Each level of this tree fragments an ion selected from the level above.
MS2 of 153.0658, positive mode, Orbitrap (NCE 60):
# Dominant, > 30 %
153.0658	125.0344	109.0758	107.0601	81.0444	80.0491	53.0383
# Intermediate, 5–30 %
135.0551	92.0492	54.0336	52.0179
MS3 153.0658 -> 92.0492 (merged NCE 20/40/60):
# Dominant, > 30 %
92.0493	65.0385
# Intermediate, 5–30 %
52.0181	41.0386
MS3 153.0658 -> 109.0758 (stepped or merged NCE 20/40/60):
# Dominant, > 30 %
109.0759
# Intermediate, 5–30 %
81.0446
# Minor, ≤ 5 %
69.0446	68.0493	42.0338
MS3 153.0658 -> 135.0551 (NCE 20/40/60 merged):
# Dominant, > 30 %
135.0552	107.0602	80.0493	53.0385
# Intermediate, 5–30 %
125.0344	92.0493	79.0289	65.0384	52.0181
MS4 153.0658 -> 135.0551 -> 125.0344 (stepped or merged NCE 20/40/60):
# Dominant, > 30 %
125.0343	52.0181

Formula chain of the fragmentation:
C7H9N2O2+ -(CH3NO2)-> C6H6N+
C7H9N2O2+ -(CO2)-> C6H9N2+
C7H9N2O2+ -(H2O)-> C7H7N2O+
Adduct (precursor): [M+H]+
State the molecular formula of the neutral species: C7H8N2O2
Connectivity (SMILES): O=C(O)c1cnc2n1CCC2
